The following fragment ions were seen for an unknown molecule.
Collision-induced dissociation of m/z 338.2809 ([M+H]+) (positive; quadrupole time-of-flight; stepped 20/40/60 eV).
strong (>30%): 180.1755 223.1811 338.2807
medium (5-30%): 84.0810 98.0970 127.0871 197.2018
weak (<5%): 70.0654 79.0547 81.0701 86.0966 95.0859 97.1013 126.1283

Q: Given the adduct [M+H]+, what is the neutral mass? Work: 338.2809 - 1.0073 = 337.2736 Da.
Got 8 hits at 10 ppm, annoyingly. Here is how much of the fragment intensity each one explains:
C19H35N3O2 +2.1 ppm, 100%
C12H32FN9O +6.6 ppm, 63%
C24H35N -9.9 ppm, 60%
Selected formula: C19H35N3O2 (error +2.1 ppm, RDBE 4).
Assign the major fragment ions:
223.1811 C13H23N2O+, loss of C6H13NO
197.2018 C12H25N2+, loss of C7H11NO2
180.1755 C12H22N+, loss of C7H14N2O2
98.0970 C6H12N+, loss of C13H24N2O2
84.0810 C5H10N+, loss of C14H26N2O2; tetrahydropyridinium (piperidine type)
Compound: O=C(NC1CCN(CC2CCCCC2)CC1)NC1(CO)CCCC1; Formula: C19H35N3O2
